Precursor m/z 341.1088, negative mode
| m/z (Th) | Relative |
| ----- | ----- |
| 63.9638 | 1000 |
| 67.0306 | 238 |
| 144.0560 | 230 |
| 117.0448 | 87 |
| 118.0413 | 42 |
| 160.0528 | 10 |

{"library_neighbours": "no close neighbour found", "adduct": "[M-H]-", "formula": "C17H18N4O2S", "precursor_ion": "C17H17N4O2S-", "smiles": "Cc1ccccc1CS(=O)(=O)NCc1ccc(-n2cccn2)nc1", "instrument": "Bruker timsTOF Pro 2", "collision_energy": "60 eV", "ccs": "183.2"}
